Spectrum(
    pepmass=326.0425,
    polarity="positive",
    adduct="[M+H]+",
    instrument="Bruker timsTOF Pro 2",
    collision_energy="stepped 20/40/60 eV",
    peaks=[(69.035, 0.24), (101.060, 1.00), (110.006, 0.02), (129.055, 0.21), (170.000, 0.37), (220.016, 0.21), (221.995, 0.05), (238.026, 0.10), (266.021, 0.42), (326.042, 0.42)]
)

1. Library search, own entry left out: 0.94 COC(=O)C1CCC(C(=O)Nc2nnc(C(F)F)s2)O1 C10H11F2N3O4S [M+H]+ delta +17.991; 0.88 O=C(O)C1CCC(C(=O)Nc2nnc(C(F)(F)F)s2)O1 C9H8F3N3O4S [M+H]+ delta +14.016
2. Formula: C10H10F3N3O4S
3. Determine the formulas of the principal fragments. 266.021 C8H7F3N3O2S+, 129.055 C6H9O3+, 101.060 C5H9O2+, 69.035 C4H5O+
4. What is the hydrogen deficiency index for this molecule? 6
5. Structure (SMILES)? COC(=O)C1CCC(C(=O)Nc2nnc(C(F)(F)F)s2)O1
